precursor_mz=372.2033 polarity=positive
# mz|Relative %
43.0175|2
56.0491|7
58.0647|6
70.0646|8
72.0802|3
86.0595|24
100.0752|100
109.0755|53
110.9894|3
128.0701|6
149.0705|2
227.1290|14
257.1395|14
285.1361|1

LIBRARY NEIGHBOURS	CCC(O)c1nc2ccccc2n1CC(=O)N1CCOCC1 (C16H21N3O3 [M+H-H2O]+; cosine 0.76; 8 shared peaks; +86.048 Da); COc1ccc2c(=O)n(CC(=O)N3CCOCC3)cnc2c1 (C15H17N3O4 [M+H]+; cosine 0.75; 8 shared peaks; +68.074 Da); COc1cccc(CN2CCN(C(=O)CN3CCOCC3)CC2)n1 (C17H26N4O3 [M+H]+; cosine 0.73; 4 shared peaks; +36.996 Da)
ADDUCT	[M+H]+
CANDIDATE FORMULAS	C19H25N5O3 (+0.8 ppm), C11H29N7O5S (+2.5 ppm), C16H32ClF2N3S (-3.6 ppm); 25 CHNOPSFCl formulas within 5 ppm
FORMULA	C19H25N5O3
FRAGMENTS	257.1395 C14H17N4O+; 100.0752 C5H10NO+; 86.0595 C4H8NO+
DIAGNOSTIC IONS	100.0752 = methylene-morpholinium
SMILES	Cc1cc(C)n(-c2nc3c(c(=O)n2CC(=O)N2CCOCC2)CCCC3)n1
INSTRUMENT	Orbitrap ID-X
COLLISION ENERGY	NCE 60%
